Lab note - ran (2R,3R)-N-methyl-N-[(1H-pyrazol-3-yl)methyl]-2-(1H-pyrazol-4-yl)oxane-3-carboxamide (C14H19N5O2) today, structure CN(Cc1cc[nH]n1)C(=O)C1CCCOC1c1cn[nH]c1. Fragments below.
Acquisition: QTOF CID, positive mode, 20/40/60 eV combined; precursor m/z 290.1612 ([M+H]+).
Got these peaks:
tall: 81.045 [C4H5N2+]	112.087 [C5H10N3+]	179.082 [C9H11N2O2+] | medium: 107.061 [C6H7N2+]	138.067 [C6H8N3O+]	290.162 [C14H20N5O2+]	153.103 [C8H13N2O+]	151.051 [C7H7N2O2+]	80.050 [C5H6N+]	111.044 [C6H7O2+]	133.076 [C8H9N2+] | short: 135.092 [C8H11N2+]	190.109 [C9H12N5+]	151.087 [C8H11N2O+]	222.124 [C11H16N3O2+]	105.045 [C6H5N2+]
Collision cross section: 162.6
